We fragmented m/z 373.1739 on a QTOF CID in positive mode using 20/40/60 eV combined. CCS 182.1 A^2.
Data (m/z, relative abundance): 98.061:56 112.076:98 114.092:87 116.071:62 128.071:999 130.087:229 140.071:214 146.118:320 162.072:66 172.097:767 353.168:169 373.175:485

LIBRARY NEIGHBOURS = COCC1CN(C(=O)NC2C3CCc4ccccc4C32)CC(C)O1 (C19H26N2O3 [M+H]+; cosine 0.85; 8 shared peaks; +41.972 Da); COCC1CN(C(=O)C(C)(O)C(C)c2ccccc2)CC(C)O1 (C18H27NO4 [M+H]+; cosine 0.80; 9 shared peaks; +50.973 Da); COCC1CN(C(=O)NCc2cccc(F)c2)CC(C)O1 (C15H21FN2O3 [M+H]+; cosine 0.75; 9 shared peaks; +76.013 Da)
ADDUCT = [M+H]+
CANDIDATE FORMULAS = C18H23F3N2O3 (+1.5 ppm), C15H28Cl2F2N4 (+1.9 ppm), C16H31ClFO4P (+9.1 ppm); 80 CHNOPSFCl formulas within 10 ppm
FORMULA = C18H23F3N2O3
PRECURSOR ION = C18H24F3N2O3+
SMILES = C1(C)CN(C(=O)NC2CC2c2ccccc2C(F)(F)F)CC(COC)O1
